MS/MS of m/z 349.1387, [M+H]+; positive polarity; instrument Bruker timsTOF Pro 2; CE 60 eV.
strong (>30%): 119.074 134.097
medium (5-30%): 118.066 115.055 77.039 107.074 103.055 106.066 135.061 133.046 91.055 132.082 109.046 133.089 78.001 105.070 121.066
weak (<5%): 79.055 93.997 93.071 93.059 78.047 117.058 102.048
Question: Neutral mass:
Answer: 348.1308
Question: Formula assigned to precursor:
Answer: C18H22FN2O2S+
Question: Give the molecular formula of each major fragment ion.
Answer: 135.061 C9H8F+; 133.046 C9H6F+; 109.046 C7H6F+; 105.070 C8H9+; 93.997 CH4NO2S+; 79.055 C6H7+; 78.001 CH4NOS+; 77.039 C6H5+
Question: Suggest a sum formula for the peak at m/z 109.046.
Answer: C7H6F+
Question: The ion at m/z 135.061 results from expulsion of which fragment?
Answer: C9H14N2O2S
Question: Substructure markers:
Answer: 109.046 = fluorobenzyl; 77.039 = phenyl
Question: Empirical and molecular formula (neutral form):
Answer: C18H21FN2O2S
Question: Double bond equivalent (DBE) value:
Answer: 9
Question: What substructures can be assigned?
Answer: secondary amine; sulfonamide; benzene ring; aryl fluoride
Question: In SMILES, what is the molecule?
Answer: CNS(=O)(=O)c1ccc(C(C)NC2(c3cccc(F)c3)CC2)cc1
